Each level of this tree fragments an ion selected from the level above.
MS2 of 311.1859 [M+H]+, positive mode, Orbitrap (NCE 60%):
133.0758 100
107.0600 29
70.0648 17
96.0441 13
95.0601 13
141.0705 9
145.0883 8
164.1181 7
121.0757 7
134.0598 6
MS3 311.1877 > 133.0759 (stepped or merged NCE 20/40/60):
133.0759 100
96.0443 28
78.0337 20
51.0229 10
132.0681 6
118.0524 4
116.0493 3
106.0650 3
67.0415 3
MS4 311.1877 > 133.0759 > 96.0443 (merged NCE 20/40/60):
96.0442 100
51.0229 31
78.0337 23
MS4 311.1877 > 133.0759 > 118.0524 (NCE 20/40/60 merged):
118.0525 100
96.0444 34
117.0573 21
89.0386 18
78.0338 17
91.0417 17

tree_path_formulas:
C18H23N4O+ -(C10H14N2O)-> C8H9N2+ -(CH3)-> C7H6N2+
- Which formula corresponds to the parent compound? C18H22N4O
- Molecule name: 1-(3,4-dimethylphenyl)-3-methyl-3-[1-(pyridin-2-yl)azetidin-3-yl]urea
- Give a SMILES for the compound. Cc1ccc(NC(=O)N(C)C2CN(c3ccccn3)C2)cc1C
